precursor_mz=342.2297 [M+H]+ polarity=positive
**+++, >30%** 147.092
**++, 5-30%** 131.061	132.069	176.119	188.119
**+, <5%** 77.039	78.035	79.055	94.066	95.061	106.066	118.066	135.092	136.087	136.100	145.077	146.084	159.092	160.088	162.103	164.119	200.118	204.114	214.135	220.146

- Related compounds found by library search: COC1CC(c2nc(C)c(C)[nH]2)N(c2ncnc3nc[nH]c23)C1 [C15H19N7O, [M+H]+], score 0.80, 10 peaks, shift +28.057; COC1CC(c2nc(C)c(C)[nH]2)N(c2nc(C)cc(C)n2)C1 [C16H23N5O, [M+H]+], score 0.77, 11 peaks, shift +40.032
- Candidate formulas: C16H28FN5O2 (-0.8 ppm), C19H27N5O (+2.5 ppm), C14H27F4N5 (+6.3 ppm), C16H31N5OS (-7.4 ppm); 17 CHNOPSFCl formulas within 10 ppm
- So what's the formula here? C19H27N5O
- Assigned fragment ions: 188.119 C11H14N3+, 147.092 C9H11N2+, 132.069 C8H8N2+
- Groups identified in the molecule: methoxy, pyrrolidine, imidazole, pyrimidine
- Structure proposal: C1CCc2c(nc(C)nc2N2CC(OC)CC2c2nc(C)c(C)[nH]2)C1
- MS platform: Bruker timsTOF Pro 2
- CE: 60 eV
- CCS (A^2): 185.6
